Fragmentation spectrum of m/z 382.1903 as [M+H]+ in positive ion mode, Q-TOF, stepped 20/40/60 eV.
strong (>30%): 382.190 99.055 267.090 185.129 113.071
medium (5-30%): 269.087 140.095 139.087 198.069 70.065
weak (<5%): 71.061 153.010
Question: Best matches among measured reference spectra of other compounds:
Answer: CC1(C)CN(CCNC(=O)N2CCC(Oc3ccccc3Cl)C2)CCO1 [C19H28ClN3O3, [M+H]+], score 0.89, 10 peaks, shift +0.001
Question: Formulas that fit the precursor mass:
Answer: C19H28ClN3O3 (+2.9 ppm), C12H22F3N9O2 (-4.8 ppm), C23H28NO2P (-7.2 ppm), C10H27F3N7O3P (-9.1 ppm), C17H27ClF3N3O (+9.3 ppm); 64 CHNOPSFCl formulas within 10 ppm
Question: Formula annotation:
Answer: C19H28ClN3O3
Question: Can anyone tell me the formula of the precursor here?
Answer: C19H29ClN3O3+
Question: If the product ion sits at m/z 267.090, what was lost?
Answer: C6H13NO
Question: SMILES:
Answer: CC1(C)COCCN1CCNC(=O)N1CCC(Oc2ccccc2Cl)C1
